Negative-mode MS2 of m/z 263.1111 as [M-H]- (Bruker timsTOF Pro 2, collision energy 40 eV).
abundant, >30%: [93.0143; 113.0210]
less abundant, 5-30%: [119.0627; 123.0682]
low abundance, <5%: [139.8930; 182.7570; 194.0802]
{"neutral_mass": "264.1187", "candidate_formulas": "C15H20O2S (-0.1 ppm), C13H14F2N4 (-1.0 ppm), C10H21ClN4S (+3.1 ppm), C12H21FO3S (-4.4 ppm), C7H16F4N4O2 (-9.7 ppm); 15 CHNOPSFCl formulas within 10 ppm", "formula": "C13H14F2N4", "fragments": "123.0682 C5H7N4-, 113.0210 C6H3F2-, 93.0143 C6H2F-", "smiles": "Cn1c(NCc2ccc(F)c(F)c2)nnc1C1CC1"}
